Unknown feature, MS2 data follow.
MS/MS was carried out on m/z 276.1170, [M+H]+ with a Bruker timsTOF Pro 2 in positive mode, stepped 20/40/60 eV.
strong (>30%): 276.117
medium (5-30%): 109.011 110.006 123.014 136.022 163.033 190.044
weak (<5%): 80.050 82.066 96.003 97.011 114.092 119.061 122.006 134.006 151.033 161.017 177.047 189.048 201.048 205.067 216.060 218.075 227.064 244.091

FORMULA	C14H17N3OS
SMILES	n1cc(-c2cccs2)nc(N2CCC(OC)CC2)c1
